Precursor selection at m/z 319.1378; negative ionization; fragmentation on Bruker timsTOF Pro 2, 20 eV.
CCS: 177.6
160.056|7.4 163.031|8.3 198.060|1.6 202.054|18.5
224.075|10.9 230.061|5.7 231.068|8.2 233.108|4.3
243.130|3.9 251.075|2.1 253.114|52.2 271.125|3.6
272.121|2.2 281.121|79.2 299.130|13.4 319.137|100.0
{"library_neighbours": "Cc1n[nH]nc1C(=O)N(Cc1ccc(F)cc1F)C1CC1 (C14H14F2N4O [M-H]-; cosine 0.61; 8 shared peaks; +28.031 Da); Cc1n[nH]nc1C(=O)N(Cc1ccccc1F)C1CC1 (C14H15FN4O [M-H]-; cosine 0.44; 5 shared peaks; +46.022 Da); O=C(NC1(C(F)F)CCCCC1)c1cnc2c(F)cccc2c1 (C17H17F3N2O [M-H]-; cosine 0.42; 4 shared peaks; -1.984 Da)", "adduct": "[M-H]-", "neutral_mass": "320.1449", "formula": "C16H18F2N4O", "fragments": "299.130 C16H16FN4O-, 281.121 C16H14FN4-, 231.068 C11H8FN4O-, 160.056 C10H7FN-", "smiles": "Cc1n[nH]nc1C(=O)N(Cc1cc(F)ccc1F)C1CCCC1"}
